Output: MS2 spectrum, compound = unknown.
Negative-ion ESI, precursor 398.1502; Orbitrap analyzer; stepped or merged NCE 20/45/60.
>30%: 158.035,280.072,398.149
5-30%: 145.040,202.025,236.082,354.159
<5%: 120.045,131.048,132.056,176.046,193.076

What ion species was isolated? [M-H]-
Molecular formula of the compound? C24H21N3O3
Structure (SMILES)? O=C(O)c1ccc2c(c1)nc(NC(=O)c1ccccc1)n2CCCc1ccccc1
